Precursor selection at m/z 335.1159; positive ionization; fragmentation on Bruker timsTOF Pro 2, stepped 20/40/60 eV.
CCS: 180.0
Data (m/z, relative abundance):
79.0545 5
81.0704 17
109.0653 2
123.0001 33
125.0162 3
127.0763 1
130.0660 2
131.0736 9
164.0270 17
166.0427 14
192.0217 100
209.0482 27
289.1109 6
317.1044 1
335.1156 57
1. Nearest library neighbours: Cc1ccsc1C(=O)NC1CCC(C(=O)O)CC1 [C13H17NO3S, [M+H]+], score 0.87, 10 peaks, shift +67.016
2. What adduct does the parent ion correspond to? [M+H]+
3. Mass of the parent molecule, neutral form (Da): 334.1084
4. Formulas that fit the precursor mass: C14H22O7S (0.0 ppm), C17H19ClN2O3 (+0.6 ppm), C17H22Cl2F2 (+5.9 ppm); 79 CHNOPSFCl formulas within 10 ppm
5. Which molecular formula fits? C17H19ClN2O3
6. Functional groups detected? carboxylic acid, amide, benzene ring, indole, aryl chloride
7. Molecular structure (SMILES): Cn1c(C(=O)NC2CCC(C(=O)O)CC2)c(Cl)c2ccccc21
8. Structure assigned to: 4-(3-chloro-1-methyl-1H-indole-2-amido)cyclohexane-1-carboxylic acid
